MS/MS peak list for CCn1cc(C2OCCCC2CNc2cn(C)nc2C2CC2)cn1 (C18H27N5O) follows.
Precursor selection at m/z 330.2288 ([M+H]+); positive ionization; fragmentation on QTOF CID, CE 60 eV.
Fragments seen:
80.0499 [0.27] <C5H6N+>,
81.0458 [0.23] <C4H5N2+>,
82.0659 [0.20] <C5H8N+>,
94.0661 [0.18] <C6H8N+>,
107.0614 [0.42] <C6H7N2+>,
109.0771 [0.47] <C6H9N2+>,
133.0763 [0.22] <C8H9N2+>,
134.0720 [1.00] <C7H8N3+>
Ion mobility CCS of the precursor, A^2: 183.3
